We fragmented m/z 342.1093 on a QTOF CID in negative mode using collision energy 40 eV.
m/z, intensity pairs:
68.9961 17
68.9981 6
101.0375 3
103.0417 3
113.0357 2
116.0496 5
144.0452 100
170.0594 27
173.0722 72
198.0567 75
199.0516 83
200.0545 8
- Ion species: [M-H]-
- Annotated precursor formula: C15H15F3N3O3-
- Major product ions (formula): 199.0516 C11H7N2O2-; 173.0722 C10H9N2O-; 144.0452 C9H6NO-; 116.0496 C8H6N-; 68.9961 CF3-
- Which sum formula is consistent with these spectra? C15H16F3N3O3
- Which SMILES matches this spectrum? CN(CC(O)C(F)(F)F)C(=O)NCc1cc(=O)[nH]c2ccccc12
